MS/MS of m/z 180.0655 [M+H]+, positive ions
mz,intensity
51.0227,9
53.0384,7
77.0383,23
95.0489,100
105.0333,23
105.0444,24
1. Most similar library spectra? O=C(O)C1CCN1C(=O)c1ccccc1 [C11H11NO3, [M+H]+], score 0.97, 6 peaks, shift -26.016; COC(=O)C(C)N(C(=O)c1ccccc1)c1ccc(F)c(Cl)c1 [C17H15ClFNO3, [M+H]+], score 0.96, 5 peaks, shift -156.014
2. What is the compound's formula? C9H9NO3
3. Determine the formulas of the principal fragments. 105.0333 C7H5O+, 77.0383 C6H5+
4. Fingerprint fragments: 105.0333 = benzoyl, 77.0383 = phenyl
5. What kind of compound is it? Benzene and substituted derivatives / Benzoic acids and derivatives
6. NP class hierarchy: Amino acids and Peptides / Small peptides / Aminoacids
7. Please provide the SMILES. O=C(O)CNC(=O)c1ccccc1
8. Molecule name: Hippuric acid
9. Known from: Homo sapiens
10. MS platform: Orbitrap ID-X
11. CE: 60% (normalized)
